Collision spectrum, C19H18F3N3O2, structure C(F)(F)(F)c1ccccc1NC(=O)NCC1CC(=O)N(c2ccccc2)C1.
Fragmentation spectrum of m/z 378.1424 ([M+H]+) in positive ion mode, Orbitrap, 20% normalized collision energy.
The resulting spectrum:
m_z:217.0973 | abundance:100 | ion:C12H13N2O2+; m_z:378.1423 | abundance:17 | ion:C19H19F3N3O2+; m_z:191.1179 | abundance:14 | ion:C11H15N2O+; m_z:162.0526 | abundance:13 | ion:C7H7F3N+; m_z:318.1239 | abundance:11 | ion:C19H16N3O2+; m_z:142.0463 | abundance:4 | ion:C7H6F2N+
